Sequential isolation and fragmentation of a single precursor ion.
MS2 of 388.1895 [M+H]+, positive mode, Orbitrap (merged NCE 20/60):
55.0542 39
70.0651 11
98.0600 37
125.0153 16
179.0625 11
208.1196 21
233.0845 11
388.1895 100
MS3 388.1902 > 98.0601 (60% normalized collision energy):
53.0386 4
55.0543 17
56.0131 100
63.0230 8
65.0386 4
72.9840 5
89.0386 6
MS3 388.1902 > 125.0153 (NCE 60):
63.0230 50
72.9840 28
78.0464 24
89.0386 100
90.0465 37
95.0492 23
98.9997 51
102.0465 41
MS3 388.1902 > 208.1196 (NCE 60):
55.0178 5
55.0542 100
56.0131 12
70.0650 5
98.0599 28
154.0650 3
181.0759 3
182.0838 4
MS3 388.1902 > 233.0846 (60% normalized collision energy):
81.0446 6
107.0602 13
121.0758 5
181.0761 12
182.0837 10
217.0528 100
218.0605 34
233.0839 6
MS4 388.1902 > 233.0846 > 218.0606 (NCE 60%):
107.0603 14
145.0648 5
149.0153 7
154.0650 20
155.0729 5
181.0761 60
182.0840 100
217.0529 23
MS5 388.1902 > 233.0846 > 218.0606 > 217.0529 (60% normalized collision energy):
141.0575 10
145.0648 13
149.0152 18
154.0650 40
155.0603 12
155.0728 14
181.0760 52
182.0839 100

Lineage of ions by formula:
C20H27ClN5O+ -(C15H19ClN4)-> C5H8NO+
C20H27ClN5O+ -(C13H21N5O)-> C7H6Cl+
C20H27ClN5O+ -(C11H13Cl)-> C9H14N5O+
Formula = C20H26ClN5O
Smiles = Cn1c(C(=O)N2CCCC2)nnc1N1CCC(C)(c2cccc(Cl)c2)CC1
